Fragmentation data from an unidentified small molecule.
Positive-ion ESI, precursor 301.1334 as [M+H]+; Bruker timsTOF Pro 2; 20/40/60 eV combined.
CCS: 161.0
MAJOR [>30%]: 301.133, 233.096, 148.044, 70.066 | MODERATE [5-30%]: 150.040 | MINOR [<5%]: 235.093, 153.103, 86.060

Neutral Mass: 300.1256
Formula: C12H20N4O3S
Groups: amide, sulfonamide, pyrrolidine, pyrazole
Smiles: N1(S(C)(=O)=O)CCCC1C(=O)NC(C)Cn1cccn1
